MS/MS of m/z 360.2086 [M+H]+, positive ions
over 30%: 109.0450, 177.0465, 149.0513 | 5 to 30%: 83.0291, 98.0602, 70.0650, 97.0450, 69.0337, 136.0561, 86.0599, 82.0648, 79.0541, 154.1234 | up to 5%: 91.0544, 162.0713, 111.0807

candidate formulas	C20H26FN3O2 (+1.2 ppm), C15H27ClFN7 (+3.5 ppm), C17H27F6N (-9.6 ppm); 40 CHNOPSFCl formulas within 10 ppm
formula	C20H26FN3O2
precursor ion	C20H27FN3O2+
fragments	177.0465 C9H6FN2O+, 149.0513 C8H6FN2+, 109.0450 C7H6F+, 97.0450 C6H6F+, 70.0650 C4H8N+
smiles	Cc1ccc(-c2noc(CCCN3CCC(C4(O)CC4)CC3)n2)cc1F
name	1-(1-{3-[3-(3-fluoro-4-methylphenyl)-1,2,4-oxadiazol-5-yl]propyl}piperidin-4-yl)cyclopropan-1-ol
instrument	Bruker timsTOF Pro 2
collision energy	60 eV
ccs	182.7
